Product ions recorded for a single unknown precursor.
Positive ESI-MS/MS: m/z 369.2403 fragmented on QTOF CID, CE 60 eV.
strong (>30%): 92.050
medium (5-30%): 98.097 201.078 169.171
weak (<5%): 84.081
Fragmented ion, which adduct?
[M+H]+
What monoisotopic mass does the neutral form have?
368.2325
How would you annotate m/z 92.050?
C6H6N+
Composition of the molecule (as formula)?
C20H28N6O
SMILES:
O=C(Nc1ccnn1Cc1ccccn1)N1CCC(CN2CCCCC2)C1
